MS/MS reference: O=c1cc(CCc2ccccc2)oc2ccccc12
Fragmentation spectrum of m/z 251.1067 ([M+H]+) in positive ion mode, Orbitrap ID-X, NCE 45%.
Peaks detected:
mzs = [91.054,121.028,160.052,251.107];
intensities = [100,3,31,7];
